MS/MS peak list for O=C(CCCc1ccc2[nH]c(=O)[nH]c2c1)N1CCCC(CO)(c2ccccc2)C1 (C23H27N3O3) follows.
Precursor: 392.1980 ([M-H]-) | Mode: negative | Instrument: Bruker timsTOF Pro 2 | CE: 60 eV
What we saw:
Abundant: 146.049 / 159.057 / 173.072
Less abundant: 131.087 / 218.093 / 230.094
Low abundance: 171.056
Ion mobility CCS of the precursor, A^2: 191.9
